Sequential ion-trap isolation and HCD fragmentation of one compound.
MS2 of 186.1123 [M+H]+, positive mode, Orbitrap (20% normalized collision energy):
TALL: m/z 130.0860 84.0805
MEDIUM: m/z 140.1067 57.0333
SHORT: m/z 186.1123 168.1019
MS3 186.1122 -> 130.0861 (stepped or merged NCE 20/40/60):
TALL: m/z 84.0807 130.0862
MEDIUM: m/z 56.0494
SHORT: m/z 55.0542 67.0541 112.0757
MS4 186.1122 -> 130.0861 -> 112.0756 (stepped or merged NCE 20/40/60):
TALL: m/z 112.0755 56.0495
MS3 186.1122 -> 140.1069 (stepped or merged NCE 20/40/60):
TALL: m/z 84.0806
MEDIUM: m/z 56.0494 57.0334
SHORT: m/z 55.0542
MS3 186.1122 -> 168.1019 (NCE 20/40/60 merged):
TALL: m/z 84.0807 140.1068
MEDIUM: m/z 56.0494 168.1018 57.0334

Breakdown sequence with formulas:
C9H16NO3+ -(C3H4O)-> C6H12NO2+ -(H2O)-> C6H10NO+
C9H16NO3+ -(CH2O2)-> C8H14NO+
C9H16NO3+ -(H2O)-> C9H14NO2+
What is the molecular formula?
C9H15NO3
Annotation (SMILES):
C1CCC(C(=O)O)N(C(=O)CC)C1
Which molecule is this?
1-propanoylpiperidine-2-carboxylic acid
